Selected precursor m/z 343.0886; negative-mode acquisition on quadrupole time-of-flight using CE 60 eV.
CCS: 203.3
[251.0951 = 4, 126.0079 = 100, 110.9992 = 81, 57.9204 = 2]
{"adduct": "[M-H]-", "formula": "C15H21ClN2O3S", "precursor_ion": "C15H20ClN2O3S-", "smiles": "CCNc1ccc(Cl)cc1C(=O)NCC1CCS(=O)(=O)CC1"}
